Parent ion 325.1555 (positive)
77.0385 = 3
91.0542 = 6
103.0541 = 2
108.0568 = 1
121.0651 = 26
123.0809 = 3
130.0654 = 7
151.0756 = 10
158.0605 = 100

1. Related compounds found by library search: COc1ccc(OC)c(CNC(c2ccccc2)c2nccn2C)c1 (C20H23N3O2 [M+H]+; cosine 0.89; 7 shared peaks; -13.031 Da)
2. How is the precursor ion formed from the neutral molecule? [M+H]+
3. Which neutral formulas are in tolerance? C12H26ClN4O2P (+0.1 ppm), C19H20N2O3 (+2.6 ppm), C12H25FN4OS2 (+8.8 ppm), C16H21F5O (-9.4 ppm); 43 CHNOPSFCl formulas within 10 ppm
4. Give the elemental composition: C19H20N2O3
5. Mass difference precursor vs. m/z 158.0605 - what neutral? C9H13NO2
6. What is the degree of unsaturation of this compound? 11
7. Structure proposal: c12ccccc1n(C)cc2C(=O)NCc1cc(OC)ccc1OC
8. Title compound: N-[(2,5-dimethoxyphenyl)methyl]-1-methyl-1H-indole-3-carboxamide
9. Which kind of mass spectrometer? Bruker timsTOF Pro 2
10. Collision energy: 40 eV
11. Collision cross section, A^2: 179.6
